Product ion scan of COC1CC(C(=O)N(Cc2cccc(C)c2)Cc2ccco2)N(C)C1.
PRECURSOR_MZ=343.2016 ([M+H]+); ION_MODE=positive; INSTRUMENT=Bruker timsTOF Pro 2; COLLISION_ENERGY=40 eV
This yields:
Faint [below 5%]	105.0707 / 112.0769
Moderate [5-30%]	81.0347
Intense [above 30% of base peak]	82.0662 / 114.0920
Ion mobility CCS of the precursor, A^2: 182.1
